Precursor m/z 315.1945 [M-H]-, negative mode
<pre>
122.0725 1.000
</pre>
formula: C16H24N6O
fragments: 122.0725 C6H8N3-
smiles: CCCCn1cc(C(=O)N2CCCC2c2n[nH]c(C)n2)c(C)n1
name: 3-[(2S)-1-(1-butyl-3-methyl-1H-pyrazole-4-carbonyl)pyrrolidin-2-yl]-5-methyl-1H-1,2,4-triazole
instrument: Bruker timsTOF Pro 2
collision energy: 60 eV
ccs: 186.2
